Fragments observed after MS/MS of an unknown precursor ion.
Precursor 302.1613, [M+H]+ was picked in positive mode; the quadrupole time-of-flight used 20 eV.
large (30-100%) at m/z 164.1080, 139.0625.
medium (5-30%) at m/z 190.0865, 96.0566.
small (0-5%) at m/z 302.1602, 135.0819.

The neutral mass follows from [M+H]+ as 302.1613 - 1.0073 = 301.1540 Da.
Formula: C15H19N5O2, +0.5 ppm, RDBE 9 (one of 23 candidates at 10 ppm).
Fragment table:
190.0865 C11H12NO2+, loss of C4H8N4
164.1080 C10H14NO+, loss of C5H6N4O
139.0625 C5H7N4O+, loss of C10H13NO
96.0566 C4H6N3+, loss of C11H14N2O2
Candidate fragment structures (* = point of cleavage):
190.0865 *C(=O)N1CCc2c(cccc2OC)C1
164.1080 *N1CCc2c(cccc2OC)C1
139.0625 *C(=O)NCc1ncnn1C
96.0566 *Cc1ncnn1C
Formula C15H19N5O2 - structure COc1cccc2c1CCN(C(=O)NCc1ncnn1C)C2.
